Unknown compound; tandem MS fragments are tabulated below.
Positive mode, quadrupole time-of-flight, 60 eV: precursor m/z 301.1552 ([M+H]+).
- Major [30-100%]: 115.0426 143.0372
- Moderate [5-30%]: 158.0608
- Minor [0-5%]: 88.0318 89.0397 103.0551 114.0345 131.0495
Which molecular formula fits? C17H20N2O3. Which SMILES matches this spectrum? c12ccccc1cc(C(=O)N1CCOC(C)(C)C1)nc2OC.
